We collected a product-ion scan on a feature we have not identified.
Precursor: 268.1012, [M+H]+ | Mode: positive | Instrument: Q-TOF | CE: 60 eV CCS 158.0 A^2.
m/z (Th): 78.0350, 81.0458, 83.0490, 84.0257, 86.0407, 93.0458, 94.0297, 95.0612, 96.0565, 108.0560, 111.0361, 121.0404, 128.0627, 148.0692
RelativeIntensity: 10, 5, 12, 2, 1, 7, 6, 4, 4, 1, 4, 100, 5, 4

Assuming [M+H]+, subtracting the adduct gives 268.1012 - 1.0073 = 267.0939 Da for the neutral.
Of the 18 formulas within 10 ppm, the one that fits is C11H11F2N5O (+2.8 ppm, RDBE 8).
Main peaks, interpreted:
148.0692 C5H8F2N3+, loss of C6H4N2O
121.0404 C6H5N2O+, loss of C5H7F2N3
In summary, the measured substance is O=C(Nc1cccnc1)Nc1ccn(CC(F)F)n1, of composition C11H11F2N5O.
